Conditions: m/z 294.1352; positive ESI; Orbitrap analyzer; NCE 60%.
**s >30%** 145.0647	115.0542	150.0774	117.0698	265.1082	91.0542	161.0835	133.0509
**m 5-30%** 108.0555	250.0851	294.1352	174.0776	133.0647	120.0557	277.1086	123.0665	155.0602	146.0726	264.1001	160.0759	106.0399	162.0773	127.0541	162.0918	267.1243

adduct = [M+H-H2O]+
candidate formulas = C16H17N5O2 (+0.8 ppm), C11H20F3N5S (-2.1 ppm), C11H18ClN9 (+3.6 ppm); 12 CHNOPSFCl formulas within 5 ppm
formula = C16H17N5O2
diagnostic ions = 91.0542 = benzyl/tropylium
groups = alcohol, benzene ring, imidazole, pyrimidine
smiles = n1cn(C)c2ncnc(NCC(O)c3ccc4c(c3)CCO4)c12
